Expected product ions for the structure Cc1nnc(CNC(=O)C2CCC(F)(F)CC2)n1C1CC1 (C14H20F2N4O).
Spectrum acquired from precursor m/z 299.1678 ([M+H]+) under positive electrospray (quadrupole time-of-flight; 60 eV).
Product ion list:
68.0498 : 74 C4H6N+
77.0392 : 482
78.0339 : 35 C5H4N+
79.0548 : 797 C6H7+
82.0661 : 38 C5H8N+
84.0562 : 464 C3H6N3+
96.0565 : 158
99.0613 : 1000 C6H8F+
111.0673 : 138
124.0880 : 508
136.0877 : 582
153.1143 : 76
CCS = 172.3
